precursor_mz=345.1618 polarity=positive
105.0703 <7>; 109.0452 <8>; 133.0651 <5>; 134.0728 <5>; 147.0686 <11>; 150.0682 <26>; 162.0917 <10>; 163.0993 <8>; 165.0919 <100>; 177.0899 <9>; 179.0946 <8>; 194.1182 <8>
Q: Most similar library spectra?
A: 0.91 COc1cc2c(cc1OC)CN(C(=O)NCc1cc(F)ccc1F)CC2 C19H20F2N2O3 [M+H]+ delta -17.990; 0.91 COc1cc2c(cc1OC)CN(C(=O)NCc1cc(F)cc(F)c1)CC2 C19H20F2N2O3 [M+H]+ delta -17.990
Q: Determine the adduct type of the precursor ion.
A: [M+H]+
Q: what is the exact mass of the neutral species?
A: 344.1536
Q: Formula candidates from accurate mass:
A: C13H27Cl2FN4O (-0.2 ppm), C21H25ClO2 (+0.6 ppm), C11H28N4O4S2 (-2.0 ppm), C19H21FN2O3 (+2.6 ppm); 63 CHNOPSFCl formulas within 10 ppm
Q: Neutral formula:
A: C19H21FN2O3
Q: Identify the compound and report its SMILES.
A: COc1cc2c(cc1OC)CN(C(=O)NCc1cccc(F)c1)CC2
Q: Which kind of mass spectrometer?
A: Bruker timsTOF Pro 2
Q: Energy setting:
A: 40 eV
Q: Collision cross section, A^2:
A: 187.9
